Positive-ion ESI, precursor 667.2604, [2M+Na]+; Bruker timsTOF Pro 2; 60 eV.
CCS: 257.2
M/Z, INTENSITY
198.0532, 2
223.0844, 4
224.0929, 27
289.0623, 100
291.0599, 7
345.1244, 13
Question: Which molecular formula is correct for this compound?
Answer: C16H22N2O3S
Question: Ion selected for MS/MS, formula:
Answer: C32H44N4NaO6S2+
Question: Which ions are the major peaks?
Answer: 345.1244 C16H22N2NaO3S+; 223.0844 C12H12N2NaO+
Question: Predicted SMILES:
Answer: CC(C)(C)S(=O)(=O)CCNC(=O)Cc1c[nH]c2ccccc12
